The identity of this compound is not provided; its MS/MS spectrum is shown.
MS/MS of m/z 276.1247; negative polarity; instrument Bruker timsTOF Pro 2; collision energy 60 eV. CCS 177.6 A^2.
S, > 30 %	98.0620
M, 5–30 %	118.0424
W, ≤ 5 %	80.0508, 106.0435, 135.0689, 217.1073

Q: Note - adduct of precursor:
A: [M-H]-
Q: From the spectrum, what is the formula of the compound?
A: C15H19NO4
Q: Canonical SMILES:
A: COc1cc(C(=O)O)ccc1CCNC(=O)C1CCC1
